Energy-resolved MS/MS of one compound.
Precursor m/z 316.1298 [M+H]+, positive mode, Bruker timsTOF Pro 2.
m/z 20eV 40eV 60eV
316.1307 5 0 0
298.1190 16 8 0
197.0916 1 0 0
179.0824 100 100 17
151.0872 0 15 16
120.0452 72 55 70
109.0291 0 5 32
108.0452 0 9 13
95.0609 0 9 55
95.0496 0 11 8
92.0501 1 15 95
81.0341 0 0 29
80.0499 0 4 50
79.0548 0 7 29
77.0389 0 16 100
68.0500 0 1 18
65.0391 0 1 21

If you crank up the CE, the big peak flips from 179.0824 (C9H11N2O2+) to 77.0389 (C6H5+).
Q: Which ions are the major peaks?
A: 298.1190 C16H16N3O3+, 179.0824 C9H11N2O2+, 151.0872 C8H11N2O+, 120.0452 C7H6NO+, 108.0452 C6H6NO+, 95.0609 C5H7N2+, 95.0496 C6H7O+, 92.0501 C6H6N+
Q: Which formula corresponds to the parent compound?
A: C16H17N3O4
Q: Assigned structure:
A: CCc1n[nH]c(=O)c(C(=O)Nc2ccc(C(=O)O)cc2)c1CC
